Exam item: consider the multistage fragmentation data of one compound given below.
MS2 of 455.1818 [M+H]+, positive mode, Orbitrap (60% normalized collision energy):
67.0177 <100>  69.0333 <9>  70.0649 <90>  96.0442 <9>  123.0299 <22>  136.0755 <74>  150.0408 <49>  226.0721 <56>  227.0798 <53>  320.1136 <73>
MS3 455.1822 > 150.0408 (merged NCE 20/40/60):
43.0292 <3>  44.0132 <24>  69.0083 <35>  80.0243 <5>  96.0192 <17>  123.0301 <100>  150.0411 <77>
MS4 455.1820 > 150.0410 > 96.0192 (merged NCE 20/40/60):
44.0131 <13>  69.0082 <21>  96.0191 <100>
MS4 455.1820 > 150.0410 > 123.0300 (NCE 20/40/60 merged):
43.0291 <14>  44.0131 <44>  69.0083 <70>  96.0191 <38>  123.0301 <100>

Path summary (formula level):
C25H23N6O3+ -(C20H19NO2)-> C5H4N5O+ -(C2H2N2)-> C3H2N3O+
C25H23N6O3+ -(C20H19NO2)-> C5H4N5O+ -(CHN)-> C4H3N4O+
formula: C25H22N6O3
smiles: CC#CC(=O)N1CCC(n2c(=O)n(-c3ccc(Oc4ccccc4)cc3)c3c(N)ncnc32)C1
name: Tirabrutinib
